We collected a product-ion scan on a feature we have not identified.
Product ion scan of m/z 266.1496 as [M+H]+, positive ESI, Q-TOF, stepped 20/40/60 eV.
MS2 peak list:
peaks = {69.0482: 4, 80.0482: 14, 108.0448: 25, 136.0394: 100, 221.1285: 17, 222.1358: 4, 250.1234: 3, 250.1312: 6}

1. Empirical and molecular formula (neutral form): C13H19N3O3
2. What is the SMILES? CCCCN(CC(N)=O)C(=O)c1ccc(C)[nH]c1=O
3. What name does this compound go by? 2-[N-butyl-1-(6-methyl-2-oxo-1,2-dihydropyridin-3-yl)formamido]acetamide
